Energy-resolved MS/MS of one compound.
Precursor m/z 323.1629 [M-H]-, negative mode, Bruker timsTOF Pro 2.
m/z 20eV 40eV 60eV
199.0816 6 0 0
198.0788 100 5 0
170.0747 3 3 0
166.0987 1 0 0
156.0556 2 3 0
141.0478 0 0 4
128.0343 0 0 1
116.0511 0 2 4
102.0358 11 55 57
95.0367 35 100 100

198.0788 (C10H8N5-) dominates at low energy and 95.0367 (C3H3N4-) at high energy.
1. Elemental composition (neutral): C17H20N6O
2. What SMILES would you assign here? N#Cc1ccc(Cn2cnc(NC(=O)NCCC3CCC3)n2)cc1
3. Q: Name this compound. 1-{1-[(4-cyanophenyl)methyl]-1H-1,2,4-triazol-3-yl}-3-(2-cyclobutylethyl)urea
